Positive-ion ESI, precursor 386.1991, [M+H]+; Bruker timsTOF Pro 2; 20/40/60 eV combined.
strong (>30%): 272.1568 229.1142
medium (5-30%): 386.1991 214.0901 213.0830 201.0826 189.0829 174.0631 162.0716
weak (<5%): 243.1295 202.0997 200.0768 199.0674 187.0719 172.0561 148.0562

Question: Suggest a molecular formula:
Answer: C20H24FN5O2
Question: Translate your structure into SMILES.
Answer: COCc1noc(CN2Cc3cnn(-c4ccc(F)cc4)c3CC(C)(C)C2)n1
